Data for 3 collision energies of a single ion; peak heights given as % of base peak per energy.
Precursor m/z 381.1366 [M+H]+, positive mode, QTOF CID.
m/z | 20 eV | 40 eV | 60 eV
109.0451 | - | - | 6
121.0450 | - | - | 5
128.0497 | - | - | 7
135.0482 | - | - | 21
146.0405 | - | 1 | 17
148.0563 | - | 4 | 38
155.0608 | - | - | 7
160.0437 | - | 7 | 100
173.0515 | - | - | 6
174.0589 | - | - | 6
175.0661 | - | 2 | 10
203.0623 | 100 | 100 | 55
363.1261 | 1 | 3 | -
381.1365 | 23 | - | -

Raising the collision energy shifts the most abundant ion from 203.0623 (C11H8FN2O+) to 160.0437 (C9H5FN2+).
Neutral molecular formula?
C20H17FN4O3
Tentative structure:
c1c(F)ccc(-n2ccc(C(=O)Nc3ccc4c(c3)NC(=O)C(C)O4)n2)c1C
